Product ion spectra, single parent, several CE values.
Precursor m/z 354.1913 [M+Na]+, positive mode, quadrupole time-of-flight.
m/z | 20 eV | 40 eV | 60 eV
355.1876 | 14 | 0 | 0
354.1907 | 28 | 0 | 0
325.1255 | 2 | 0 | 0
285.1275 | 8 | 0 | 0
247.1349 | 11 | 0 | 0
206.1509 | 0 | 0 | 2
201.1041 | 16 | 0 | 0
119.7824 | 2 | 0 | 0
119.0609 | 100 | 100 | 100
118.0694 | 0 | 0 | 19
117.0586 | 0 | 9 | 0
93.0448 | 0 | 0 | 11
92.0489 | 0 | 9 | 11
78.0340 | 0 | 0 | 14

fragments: 201.1041 C12H13N2O+; 119.0609 C7H7N2+; 93.0448 C5H5N2+; 92.0489 C6H6N+; 78.0340 C5H4N+
formula: C17H25N5O2
smiles: COc1cccc(CNCC2OCCN(C)C2c2ccnn2C)n1
